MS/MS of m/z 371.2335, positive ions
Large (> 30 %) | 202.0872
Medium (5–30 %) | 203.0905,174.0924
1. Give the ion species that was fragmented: [M+H]+
2. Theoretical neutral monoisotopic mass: 370.2256
3. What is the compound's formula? C22H30N2O3
4. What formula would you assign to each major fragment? 202.0872 C12H12NO2+, 174.0924 C11H12NO+
5. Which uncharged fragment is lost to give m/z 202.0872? C10H19NO
6. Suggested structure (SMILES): O=C1CCCN1Cc1ccc(C(=O)N2CCC(OC3CCCC3)CC2)cc1
7. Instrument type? Bruker timsTOF Pro 2
8. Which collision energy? 40 eV
9. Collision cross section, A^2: 203.7
